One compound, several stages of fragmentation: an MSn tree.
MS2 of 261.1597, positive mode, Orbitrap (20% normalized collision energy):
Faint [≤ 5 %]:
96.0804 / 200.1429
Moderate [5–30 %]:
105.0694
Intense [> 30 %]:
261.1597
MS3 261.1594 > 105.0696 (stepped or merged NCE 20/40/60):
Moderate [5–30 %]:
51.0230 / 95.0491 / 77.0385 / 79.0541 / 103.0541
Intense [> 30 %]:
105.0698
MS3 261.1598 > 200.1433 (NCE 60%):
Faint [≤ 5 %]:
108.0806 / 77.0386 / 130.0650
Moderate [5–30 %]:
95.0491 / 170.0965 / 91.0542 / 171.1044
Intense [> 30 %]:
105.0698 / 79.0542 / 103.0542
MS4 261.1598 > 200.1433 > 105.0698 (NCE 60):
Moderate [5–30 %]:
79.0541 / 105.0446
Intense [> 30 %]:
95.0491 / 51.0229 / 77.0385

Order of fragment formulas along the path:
C15H21N2O2+ -(C7H12N2O2)-> C8H9+
C15H21N2O2+ -(CH3NO2)-> C14H18N+ -(C6H9N)-> C8H9+
State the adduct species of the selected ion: [M+H]+. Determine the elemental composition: C15H20N2O2. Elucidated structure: O=C1NCC2(CCN(CCc3ccccc3)CC2)O1. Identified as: fenspiride.
